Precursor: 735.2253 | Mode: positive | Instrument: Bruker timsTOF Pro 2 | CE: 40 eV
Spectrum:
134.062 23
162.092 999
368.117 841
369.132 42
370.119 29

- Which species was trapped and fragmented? [2M+H]+
- If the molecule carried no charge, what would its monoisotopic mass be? 367.1088
- Which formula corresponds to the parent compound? C20H18ClN3O2
- Moieties: amide; benzene ring; pyridine; aryl chloride
- Proposed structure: O=C(NC1CCCOC1c1ccncc1)c1ccc(Cl)c2ncccc12
